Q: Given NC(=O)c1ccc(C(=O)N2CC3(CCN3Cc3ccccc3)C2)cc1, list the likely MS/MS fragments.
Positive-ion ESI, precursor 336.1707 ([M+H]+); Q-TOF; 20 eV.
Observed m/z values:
**BIG PEAKS [> 30 %]** 91.054 [C7H7+], 120.081 [C8H10N+], 172.112 [C12H14N+], 336.171 [C20H22N3O2+]
**MID-SIZE PEAKS [5–30 %]** 148.040 [C8H6NO2+], 217.097 [C12H13N2O2+]
**SMALL PEAKS [≤ 5 %]** 160.112 [C11H14N+]
